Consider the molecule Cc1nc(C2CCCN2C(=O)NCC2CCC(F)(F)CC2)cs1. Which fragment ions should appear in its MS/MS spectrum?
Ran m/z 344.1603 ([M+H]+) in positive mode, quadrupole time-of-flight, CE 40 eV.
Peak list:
big peaks (>30%) at m/z 152.054.
mid-size peaks (5-30%) at m/z 111.027; 169.080; 195.059.
small peaks (<5%) at m/z 77.039; 94.065; 100.022; 113.077; 118.065; 130.103; 140.053; 154.049.
CCS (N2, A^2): 181.9
